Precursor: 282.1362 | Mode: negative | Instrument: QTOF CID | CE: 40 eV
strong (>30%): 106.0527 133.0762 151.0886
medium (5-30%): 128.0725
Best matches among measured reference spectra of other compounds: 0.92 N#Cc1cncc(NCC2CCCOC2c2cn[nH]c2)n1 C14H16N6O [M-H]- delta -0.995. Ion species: [M-H]-. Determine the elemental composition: C15H17N5O. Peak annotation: 151.0886 C8H11N2O-, 133.0762 C8H9N2-, 106.0527 C6H6N2-. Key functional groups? nitrile; pyridine; pyrazole. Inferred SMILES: N#Cc1ncccc1NCC1CCCOC1c1cn[nH]c1.
